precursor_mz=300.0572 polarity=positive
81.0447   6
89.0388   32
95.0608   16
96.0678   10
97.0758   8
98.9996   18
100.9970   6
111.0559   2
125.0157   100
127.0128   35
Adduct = [M+H]+
Candidate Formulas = C12H14ClN3O2S (+1.3 ppm), C9H14FNO7S (+8.1 ppm), C8H18N3O3PS2 (-9.4 ppm), C11H11FN3O4P (+9.4 ppm), C10H13ClF3N3S (+9.5 ppm); 55 CHNOPSFCl formulas within 10 ppm
Formula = C12H14ClN3O2S
Fragments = 125.0157 C7H6Cl+, 97.0758 C5H9N2+, 96.0678 C5H8N2+, 95.0608 C5H7N2+, 89.0388 C7H5+, 81.0447 C4H5N2+
Diagnostic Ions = 125.0157 = chlorobenzyl
Smiles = Cc1nn(C)cc1S(=O)(=O)NCc1ccccc1Cl
Instrument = Bruker timsTOF Pro 2
Collision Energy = 60 eV
Ccs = 159.5
